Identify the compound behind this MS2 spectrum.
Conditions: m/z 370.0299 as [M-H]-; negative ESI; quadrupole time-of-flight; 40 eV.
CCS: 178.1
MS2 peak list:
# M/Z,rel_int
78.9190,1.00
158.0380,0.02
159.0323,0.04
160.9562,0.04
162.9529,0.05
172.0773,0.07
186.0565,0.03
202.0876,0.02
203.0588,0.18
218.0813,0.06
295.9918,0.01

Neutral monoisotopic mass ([M-H]-): 370.0299 + 1.0073 = 371.0372 Da
Allowing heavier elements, C15H18BrNO5 fits at +0.9 ppm (RDBE 7).
Consistent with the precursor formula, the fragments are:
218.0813 C12H12NO3-, loss of C3H5BrO2
203.0588 C11H9NO3-, loss of C4H8BrO2
186.0565 C11H8NO2-, loss of C4H9BrO3
172.0773 C11H10NO-, loss of C4H7BrO4
78.9190 Br-, loss of C15H17NO5; bromide
Spectrum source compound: CCOc1c(Br)cc(C(=O)N2CCCC2C(=O)O)cc1OC, C15H18BrNO5.
